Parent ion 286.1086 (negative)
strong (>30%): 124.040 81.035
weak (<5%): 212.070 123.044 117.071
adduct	[M-H]-
formula	C16H17NO4
precursor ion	C16H16NO4-
fragments	212.070 C13H10NO2-, 124.040 C6H6NO2-, 123.044 C7H7O2-, 81.035 C5H5O-
groups	carboxylic acid; amide; benzene ring; furan
smiles	Cc1cccc(C(CC(=O)O)NC(=O)c2ccc(C)o2)c1
instrument	Bruker timsTOF Pro 2
collision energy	40 eV
ccs	177.0
